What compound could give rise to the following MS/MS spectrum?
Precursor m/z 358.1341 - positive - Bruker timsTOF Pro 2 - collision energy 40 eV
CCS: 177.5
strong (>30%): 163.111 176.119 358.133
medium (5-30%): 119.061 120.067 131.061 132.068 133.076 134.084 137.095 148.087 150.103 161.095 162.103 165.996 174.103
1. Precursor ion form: [M+H]+
2. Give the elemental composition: C17H19N5O2S
3. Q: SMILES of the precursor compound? CN(C)c1ccc(C2CCCN2S(=O)(=O)c2ccccc2C#N)nn1
